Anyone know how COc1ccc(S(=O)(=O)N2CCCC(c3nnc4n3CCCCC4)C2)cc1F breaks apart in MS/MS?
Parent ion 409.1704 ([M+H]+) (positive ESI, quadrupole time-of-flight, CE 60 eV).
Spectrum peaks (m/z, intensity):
30-100%: 138.103 [C7H12N3+]; 164.118 [C9H14N3+]
5-30%: 96.056; 122.072 [C6H8N3+]; 125.040 [C7H6FO+]; 136.087 [C7H10N3+]; 150.103 [C8H12N3+]; 162.103; 178.134 [C10H16N3+]; 190.134 [C11H16N3+]; 191.135; 219.161 [C12H19N4+]
Collision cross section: 195.9
